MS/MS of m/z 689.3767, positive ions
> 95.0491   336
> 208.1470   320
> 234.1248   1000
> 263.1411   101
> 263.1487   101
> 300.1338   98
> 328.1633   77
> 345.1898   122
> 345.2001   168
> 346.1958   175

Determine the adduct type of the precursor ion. [2M+H]+. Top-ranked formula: C18H24N4O3. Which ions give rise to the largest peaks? 300.1338 C16H18N3O3+; 234.1248 C12H16N3O2+; 95.0491 C6H7O+. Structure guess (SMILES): O=C1CCC(C(=O)NCc2occc2C)C(c2ccnn2C)N1CC. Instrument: Bruker timsTOF Pro 2. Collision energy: 40 eV. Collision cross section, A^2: 271.0.
